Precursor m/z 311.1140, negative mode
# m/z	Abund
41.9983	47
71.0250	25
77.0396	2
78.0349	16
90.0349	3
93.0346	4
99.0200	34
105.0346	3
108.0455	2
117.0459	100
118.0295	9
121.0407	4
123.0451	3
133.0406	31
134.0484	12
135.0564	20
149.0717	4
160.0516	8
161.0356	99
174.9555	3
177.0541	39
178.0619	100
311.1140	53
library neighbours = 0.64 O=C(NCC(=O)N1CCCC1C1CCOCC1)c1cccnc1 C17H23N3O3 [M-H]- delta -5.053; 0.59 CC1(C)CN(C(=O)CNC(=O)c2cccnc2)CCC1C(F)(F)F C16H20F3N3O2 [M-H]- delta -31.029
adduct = [M-H]-
candidate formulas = C10H17N8O2P (+0.2 ppm), C11H25ClN4S2 (+1.2 ppm), C8H17F5N4O3 (-2.6 ppm), C16H16N4O3 (-3.1 ppm), C9H21FN6OS2 (+3.4 ppm); 21 CHNOPSFCl formulas within 5 ppm
formula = C16H16N4O3
diagnostic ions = 41.9983 = cyanate
smiles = COc1ccc(C=NNC(=O)CNC(=O)c2ccncc2)cc1
instrument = Orbitrap ID-X, MSn scans merged into one pseudo-MS2
collision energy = NCE 20/30/40/60 merged
